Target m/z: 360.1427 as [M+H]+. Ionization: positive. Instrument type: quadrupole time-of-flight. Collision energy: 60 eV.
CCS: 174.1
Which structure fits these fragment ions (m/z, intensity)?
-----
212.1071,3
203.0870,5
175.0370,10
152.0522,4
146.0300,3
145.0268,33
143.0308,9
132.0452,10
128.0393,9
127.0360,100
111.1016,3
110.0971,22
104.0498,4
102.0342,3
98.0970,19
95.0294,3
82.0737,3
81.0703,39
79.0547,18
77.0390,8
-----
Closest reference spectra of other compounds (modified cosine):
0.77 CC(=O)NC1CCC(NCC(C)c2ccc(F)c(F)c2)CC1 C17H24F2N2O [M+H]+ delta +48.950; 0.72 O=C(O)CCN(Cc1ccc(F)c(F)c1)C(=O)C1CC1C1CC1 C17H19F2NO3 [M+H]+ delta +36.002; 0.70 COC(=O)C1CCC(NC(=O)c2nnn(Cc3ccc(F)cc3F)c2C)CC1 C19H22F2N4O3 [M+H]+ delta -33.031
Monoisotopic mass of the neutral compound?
359.1344
Which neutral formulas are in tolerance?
C14H30ClNO3S2 (-0.4 ppm), C14H22ClN5O4 (-1.7 ppm), C17H20F3NO4 (+2.7 ppm), C14H28Cl2FN3S (-3.0 ppm), C15H28ClF2NS2 (+9.6 ppm); 71 CHNOPSFCl formulas within 10 ppm
From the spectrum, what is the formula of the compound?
C17H20F3NO4
What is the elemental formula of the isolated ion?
C17H21F3NO4+
What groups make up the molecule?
ester; amide; methoxy; benzene ring; trifluoromethyl
Structural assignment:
COC(=O)C1(NC(=O)COc2ccccc2C(F)(F)F)CCCCC1
